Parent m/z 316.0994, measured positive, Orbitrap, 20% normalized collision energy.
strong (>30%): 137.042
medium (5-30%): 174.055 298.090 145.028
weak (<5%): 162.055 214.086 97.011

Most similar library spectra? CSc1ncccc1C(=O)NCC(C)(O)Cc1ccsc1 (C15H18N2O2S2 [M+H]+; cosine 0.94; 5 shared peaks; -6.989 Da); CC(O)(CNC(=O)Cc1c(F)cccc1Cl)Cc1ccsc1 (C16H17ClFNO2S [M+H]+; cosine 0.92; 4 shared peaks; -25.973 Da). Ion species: [M+H]+. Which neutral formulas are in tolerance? C10H11F6N5 (+0.8 ppm), C11H20Cl2FN3O2 (+1.5 ppm), C17H17NO3S (-2.5 ppm), C8H19FN5O3PS (-2.9 ppm), C7H13ClF3N9 (-4.2 ppm); 23 CHNOPSFCl formulas within 5 ppm. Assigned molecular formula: C17H17NO3S. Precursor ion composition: C17H18NO3S+. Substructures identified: amide; alcohol; benzene ring; furan; thiophene. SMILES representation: CC(O)(CNC(=O)c1cc2ccccc2o1)Cc1ccsc1.
